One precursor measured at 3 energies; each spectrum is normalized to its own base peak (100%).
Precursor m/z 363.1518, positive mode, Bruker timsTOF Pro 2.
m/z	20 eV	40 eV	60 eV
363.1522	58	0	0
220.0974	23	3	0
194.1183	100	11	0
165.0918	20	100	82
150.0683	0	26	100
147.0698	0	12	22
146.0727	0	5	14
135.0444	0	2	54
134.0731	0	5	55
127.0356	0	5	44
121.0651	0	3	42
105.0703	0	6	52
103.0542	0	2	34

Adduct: [M+H]+
Formula: C19H20F2N2O3
Name: N-[(3,5-difluorophenyl)methyl]-6,7-dimethoxy-1,2,3,4-tetrahydroisoquinoline-2-carboxamide
Smiles: COc1cc2c(cc1OC)CN(C(=O)NCc1cc(F)cc(F)c1)CC2
